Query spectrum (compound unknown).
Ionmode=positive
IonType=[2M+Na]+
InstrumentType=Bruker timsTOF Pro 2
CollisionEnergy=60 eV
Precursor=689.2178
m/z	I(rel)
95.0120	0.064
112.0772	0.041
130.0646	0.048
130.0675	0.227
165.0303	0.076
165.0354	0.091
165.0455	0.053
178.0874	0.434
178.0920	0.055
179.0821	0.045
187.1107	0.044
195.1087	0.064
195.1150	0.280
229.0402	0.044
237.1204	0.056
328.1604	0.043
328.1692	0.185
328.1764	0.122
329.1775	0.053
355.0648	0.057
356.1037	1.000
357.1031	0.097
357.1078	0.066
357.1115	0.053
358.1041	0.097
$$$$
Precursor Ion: C32H38N6NaO6S2+
Fragments: 356.1037 C16H19N3NaO3S+, 95.0120 C5H3O2+
Formula: C16H19N3O3S
Groups: amide; alcohol; pyrrolidine; thiophene
Smiles: Cc1noc(C2CC(O)CN2C(=O)c2csc3c2CCCC3)n1
